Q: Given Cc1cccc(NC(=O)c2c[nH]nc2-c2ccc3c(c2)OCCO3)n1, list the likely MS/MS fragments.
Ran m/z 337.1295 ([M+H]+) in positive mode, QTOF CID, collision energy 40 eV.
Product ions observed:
92.0500:7 109.0765:45 135.0448:4 157.0402:2 173.0349:8 174.0554:5 202.0502:11 203.0816:3 229.0614:100 319.1204:3
